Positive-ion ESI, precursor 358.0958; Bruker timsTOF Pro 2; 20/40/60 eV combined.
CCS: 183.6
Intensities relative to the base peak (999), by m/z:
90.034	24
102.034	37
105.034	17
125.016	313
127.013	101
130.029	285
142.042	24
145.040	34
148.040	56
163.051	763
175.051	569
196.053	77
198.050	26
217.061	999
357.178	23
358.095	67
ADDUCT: [M+H]+
FORMULA: C18H16ClN3O3
RDBE: 12
GROUPS: amide, benzene ring, aryl chloride
NAME: N-[(3-chlorophenyl)methyl]-3-(1,4-dioxo-1,2,3,4-tetrahydrophthalazin-2-yl)propanamide
SMILES: O=C(CCn1[nH]c(=O)c2ccccc2c1=O)NCc1cccc(Cl)c1
